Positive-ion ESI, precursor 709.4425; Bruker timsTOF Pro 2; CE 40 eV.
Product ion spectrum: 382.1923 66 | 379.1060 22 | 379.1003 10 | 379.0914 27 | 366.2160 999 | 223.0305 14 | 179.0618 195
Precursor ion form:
[2M+Na]+
Anyone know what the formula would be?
C20H29N3O2
Label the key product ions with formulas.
366.2160 C20H29N3NaO2+
Output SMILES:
CC1CCC(N(C)C(=O)CN2CCCc3c(C(N)=O)cccc32)CC1
Putative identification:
1-{[methyl(4-methylcyclohexyl)carbamoyl]methyl}-1,2,3,4-tetrahydroquinoline-5-carboxamide
